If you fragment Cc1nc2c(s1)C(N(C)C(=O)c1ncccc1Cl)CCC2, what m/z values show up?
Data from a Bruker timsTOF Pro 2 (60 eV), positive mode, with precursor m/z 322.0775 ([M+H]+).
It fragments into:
67.054 (6), 76.018 (19), 77.039 (19), 94.066 (8), 111.027 (25), 111.995 (100), 118.066 (5), 138.038 (8), 150.038 (4), 152.054 (74), 167.064 (9)
